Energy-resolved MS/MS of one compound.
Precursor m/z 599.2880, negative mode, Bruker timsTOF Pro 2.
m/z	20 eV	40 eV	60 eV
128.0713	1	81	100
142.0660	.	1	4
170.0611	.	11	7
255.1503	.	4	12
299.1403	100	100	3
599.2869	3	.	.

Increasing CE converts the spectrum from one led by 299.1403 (C17H19N2O3-) to one led by 128.0713 (C6H10NO2-).
adduct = [2M-H]-
fragments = 299.1403 C17H19N2O3-; 255.1503 C16H19N2O-; 170.0611 C11H8NO-; 128.0713 C6H10NO2-
formula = C17H20N2O3
smiles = Cc1ccc2c(CC(=O)N3CCCC(C(=O)O)C3)c[nH]c2c1
